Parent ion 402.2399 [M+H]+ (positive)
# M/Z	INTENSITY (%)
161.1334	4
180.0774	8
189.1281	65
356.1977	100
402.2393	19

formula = C22H31N3O4
rdbe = 9
smiles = [nH]1nc(C)c(C)c(C(=O)NCC(C(=O)OCC)C2C3CC4CC(C3)CC2C4)c1=O
instrument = Bruker timsTOF Pro 2
collision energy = 20 eV
ccs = 198.2
